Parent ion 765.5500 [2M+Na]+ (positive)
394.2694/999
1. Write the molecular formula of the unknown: C20H33N7
2. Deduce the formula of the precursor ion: C40H66N14Na+
3. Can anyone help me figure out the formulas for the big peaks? 394.2694 C20H33N7Na+
4. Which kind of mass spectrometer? Bruker timsTOF Pro 2
5. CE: 60 eV
6. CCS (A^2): 278.3
